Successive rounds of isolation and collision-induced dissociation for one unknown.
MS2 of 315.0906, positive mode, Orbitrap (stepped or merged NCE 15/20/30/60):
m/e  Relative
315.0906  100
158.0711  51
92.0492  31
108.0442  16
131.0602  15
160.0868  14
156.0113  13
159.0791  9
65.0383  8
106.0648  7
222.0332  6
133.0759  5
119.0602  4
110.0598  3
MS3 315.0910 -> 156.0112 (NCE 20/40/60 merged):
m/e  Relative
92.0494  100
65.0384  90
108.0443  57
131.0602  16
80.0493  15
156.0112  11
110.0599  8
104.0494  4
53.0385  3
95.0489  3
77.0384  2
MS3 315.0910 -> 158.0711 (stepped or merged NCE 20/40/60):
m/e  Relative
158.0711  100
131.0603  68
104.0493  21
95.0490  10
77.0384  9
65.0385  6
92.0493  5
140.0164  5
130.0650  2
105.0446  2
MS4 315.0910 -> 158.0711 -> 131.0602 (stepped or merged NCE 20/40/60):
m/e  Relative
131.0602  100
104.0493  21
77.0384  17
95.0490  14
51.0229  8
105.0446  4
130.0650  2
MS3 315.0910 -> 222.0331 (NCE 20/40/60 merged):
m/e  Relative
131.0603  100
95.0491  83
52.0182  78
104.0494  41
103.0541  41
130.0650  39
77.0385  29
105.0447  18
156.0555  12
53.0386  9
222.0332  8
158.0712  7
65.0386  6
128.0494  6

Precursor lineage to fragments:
C15H15N4O2S+ -(C9H9N3)-> C6H6NO2S+
C15H15N4O2S+ -(C6H7NO2S)-> C9H8N3+ -(CHN)-> C8H7N2+
C15H15N4O2S+ -(C6H7N)-> C9H8N3O2S+
Adduct	[M+H]+
Formula	C15H14N4O2S
Name	sulfaphenazole
Smiles	Nc1ccc(S(=O)(=O)Nc2ccnn2-c2ccccc2)cc1
